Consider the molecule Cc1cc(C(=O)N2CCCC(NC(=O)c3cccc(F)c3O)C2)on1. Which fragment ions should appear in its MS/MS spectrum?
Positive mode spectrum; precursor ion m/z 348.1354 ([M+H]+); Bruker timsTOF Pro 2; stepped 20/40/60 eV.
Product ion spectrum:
tall (30-100%): 348.1356	210.1241	193.0975	139.0195	110.0239
medium (5-30%): 84.0807	83.0292	82.0286
CCS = 179.1
